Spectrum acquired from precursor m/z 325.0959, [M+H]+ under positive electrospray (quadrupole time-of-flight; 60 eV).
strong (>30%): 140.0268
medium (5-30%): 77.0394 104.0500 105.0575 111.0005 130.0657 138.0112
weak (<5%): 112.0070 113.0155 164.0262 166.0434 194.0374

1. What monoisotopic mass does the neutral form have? 324.0877
2. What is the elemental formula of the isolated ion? C15H18ClN2O4+
3. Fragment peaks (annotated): 140.0268 C7H7ClN+, 138.0112 C7H5ClN+, 130.0657 C9H8N+, 111.0005 C6H4Cl+, 77.0394 C6H5+
4. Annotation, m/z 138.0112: C7H5ClN+
5. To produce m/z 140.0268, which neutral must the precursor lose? C8H11NO4
6. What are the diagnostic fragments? 77.0394 = phenyl
7. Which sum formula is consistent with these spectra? C15H17ClN2O4
8. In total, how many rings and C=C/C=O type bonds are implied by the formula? 8
9. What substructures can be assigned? carboxylic acid; amide; lactam; benzene ring; aryl chloride
10. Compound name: 3-{[1-(2-chlorophenyl)-5-oxopyrrolidin-3-yl]formamido}-2-methylpropanoic acid
11. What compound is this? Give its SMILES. CC(CNC(=O)C1CC(=O)N(c2ccccc2Cl)C1)C(=O)O
